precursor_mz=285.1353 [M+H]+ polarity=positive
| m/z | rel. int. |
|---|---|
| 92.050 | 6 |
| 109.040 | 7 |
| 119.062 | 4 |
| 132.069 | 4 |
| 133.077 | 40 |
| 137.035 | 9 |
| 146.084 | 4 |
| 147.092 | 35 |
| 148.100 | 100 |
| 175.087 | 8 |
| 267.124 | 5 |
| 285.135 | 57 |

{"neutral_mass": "284.1273", "candidate_formulas": "C8H16N10S (0.0 ppm), C15H16N4O2 (+2.5 ppm), C11H21FO7 (+3.1 ppm), C12H20ClF3N2 (+4.6 ppm), C7H21ClN8S (-6.4 ppm); 25 CHNOPSFCl formulas within 10 ppm", "formula": "C15H16N4O2", "smiles": "COc1ccc(C(=O)N2CCN(C)c3ccccc32)nn1", "instrument": "Bruker timsTOF Pro 2", "collision_energy": "20/40/60 eV combined", "ccs": "162.8"}
